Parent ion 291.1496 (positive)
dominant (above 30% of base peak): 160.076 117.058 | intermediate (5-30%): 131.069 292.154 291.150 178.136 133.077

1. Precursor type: [M+H-NH3]+
2. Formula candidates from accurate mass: C19H21N3O (+1.3 ppm), C18H26ClNO (-4.6 ppm), C14H27FNO3P (-7.8 ppm); 17 CHNOPSFCl formulas within 10 ppm
3. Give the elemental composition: C19H21N3O
4. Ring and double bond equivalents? 11
5. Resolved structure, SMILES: C1c2ccccc2C(N)C1NC(=O)c1ccc(C2CC2)nc1C
6. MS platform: Bruker timsTOF Pro 2
7. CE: 20/40/60 eV combined
8. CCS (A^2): 143.7
